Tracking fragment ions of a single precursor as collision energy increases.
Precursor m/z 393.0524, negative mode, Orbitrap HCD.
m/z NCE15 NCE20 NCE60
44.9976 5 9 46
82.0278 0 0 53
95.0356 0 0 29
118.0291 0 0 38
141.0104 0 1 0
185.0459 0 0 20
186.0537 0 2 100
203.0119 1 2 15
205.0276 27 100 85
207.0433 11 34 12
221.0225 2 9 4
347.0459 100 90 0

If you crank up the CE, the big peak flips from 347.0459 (C16H13Cl2N4O-) to 186.0537 (C9H6N4O-).
adduct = [M+HCOO]-
fragments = 347.0459 C16H13Cl2N4O-; 186.0537 C9H6N4O-; 185.0459 C9H5N4O-; 118.0291 C7H4NO-; 95.0356 C3H3N4-; 82.0278 C2H2N4-
formula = C16H14Cl2N4O
smiles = [nH]1ncnc1NCc1cc(Cl)ccc1OCc1ccccc1Cl
